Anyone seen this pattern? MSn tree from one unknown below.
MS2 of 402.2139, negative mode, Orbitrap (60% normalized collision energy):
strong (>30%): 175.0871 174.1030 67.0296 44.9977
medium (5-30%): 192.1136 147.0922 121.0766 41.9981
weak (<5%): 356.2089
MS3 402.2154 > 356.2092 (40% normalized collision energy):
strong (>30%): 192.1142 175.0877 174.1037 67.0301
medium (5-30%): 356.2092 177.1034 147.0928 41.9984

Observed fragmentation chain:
C20H28N5O4- -(CH2O2)-> C19H26N5O2-
What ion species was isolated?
[M+HCOO]-
Q: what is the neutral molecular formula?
C19H27N5O2
SMILES:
O=C(CCc1n[nH]c2c1CCCC2)NC1CC(Cn2cccn2)CC1O
